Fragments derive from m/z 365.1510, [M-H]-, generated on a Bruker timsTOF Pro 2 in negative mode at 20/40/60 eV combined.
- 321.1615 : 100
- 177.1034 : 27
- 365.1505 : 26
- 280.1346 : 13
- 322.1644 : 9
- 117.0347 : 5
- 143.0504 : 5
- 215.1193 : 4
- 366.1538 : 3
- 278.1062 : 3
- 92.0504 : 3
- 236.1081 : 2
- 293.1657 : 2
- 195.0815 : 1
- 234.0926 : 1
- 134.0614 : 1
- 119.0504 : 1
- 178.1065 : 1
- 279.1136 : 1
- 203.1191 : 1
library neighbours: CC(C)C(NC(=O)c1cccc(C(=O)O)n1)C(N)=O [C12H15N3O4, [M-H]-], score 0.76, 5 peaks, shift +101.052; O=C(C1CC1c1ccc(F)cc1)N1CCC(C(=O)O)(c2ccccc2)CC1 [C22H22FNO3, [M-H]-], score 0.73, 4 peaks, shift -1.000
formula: C21H22N2O4
neutral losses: CO2 (carbon dioxide) to 321.1615
smiles: CCCN(C(=O)c1ccc(C(=O)O)c(C)n1)C(C)c1cc2ccccc2o1
